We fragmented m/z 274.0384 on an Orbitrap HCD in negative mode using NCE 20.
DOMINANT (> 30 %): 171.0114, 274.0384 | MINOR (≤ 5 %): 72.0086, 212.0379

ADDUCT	[M-H]-
FORMULA	C10H13NO6S
GROUPS	carboxylic acid, alcohol, methoxy, sulfonamide, benzene ring
SMILES	COc1ccccc1S(=O)(=O)NC(CO)C(=O)O
NAME	(2R)-3-hydroxy-2-(2-methoxybenzenesulfonamido)propanoic acid
